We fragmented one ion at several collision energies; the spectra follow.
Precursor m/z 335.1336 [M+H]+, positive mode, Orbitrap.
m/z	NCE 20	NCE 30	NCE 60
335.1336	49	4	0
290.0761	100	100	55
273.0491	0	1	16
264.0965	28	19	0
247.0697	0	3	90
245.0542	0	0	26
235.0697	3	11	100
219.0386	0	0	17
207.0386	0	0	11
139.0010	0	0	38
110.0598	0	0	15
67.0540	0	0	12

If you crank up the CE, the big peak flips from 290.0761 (C14H13FN3OS+) to 235.0697 (C12H12FN2S+).
Key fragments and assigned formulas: 290.0761 C14H13FN3OS+, 273.0491 C14H10FN2OS+, 264.0965 C13H15FN3S+, 247.0697 C13H12FN2S+, 245.0542 C13H10FN2S+, 235.0697 C12H12FN2S+, 219.0386 C11H8FN2S+, 207.0386 C10H8FN2S+. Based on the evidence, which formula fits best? C16H19FN4OS. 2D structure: CCNC(=O)N1CCCC(c2nnc(-c3ccccc3F)s2)C1.
